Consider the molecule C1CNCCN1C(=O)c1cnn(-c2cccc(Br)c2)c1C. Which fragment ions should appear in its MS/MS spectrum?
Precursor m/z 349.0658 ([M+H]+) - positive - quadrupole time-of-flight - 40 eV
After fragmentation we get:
**LARGE, above 30% of base peak** 262.982
**MEDIUM, 5-30%** 184.064; 156.069
**SMALL, below 5%** 155.062; 195.976
